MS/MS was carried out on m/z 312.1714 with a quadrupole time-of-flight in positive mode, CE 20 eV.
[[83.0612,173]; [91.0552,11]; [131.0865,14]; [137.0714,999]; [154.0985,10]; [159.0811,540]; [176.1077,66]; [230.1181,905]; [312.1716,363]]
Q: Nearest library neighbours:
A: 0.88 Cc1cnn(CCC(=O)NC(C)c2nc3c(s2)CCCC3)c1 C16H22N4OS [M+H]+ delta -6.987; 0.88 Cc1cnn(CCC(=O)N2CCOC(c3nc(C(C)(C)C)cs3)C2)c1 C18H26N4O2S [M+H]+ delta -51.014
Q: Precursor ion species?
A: [M+H]+
Q: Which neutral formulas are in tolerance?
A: C18H21N3O2 (+2.4 ppm), C16H26NO3P (-2.9 ppm), C17H26ClNO2 (-3.5 ppm), C14H27ClFNO3 (-7.2 ppm), C12H26ClN3O4 (+9.4 ppm); 24 CHNOPSFCl formulas within 10 ppm
Q: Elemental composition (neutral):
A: C18H21N3O2
Q: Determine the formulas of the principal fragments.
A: 230.1181 C14H16NO2+, 159.0811 C11H11O+, 137.0714 C7H9N2O+
Q: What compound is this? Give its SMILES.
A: c1cc(CCNC(=O)CCn2cc(C)cn2)ccc1OCC#C
